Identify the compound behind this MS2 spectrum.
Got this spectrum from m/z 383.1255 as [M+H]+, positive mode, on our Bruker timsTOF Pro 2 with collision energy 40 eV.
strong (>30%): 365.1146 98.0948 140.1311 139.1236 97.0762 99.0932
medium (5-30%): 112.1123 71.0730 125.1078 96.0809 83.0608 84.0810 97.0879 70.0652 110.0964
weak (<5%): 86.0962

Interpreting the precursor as [M+H]+ gives M = 383.1255 - 1.0073, i.e. 382.1182 Da.
Elemental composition C15H21F3N2O4S (+2.1 ppm, RDBE 5), picked from 148 formulas within 10 ppm.
Explaining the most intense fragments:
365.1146 C15H20F3N2O3S+, loss of water (H2O)
140.1311 C8H16N2+, loss of C7H6F3O4S
139.1236 C8H15N2+, loss of C7H7F3O4S
98.0948 C6H12N+, loss of C9H10F3NO4S
97.0762 C5H9N2+, loss of C10H13F3O4S
Confirmed: CC(C)(O)CN1CCN(S(=O)(=O)c2ccccc2OC(F)(F)F)CC1 (C15H21F3N2O4S).
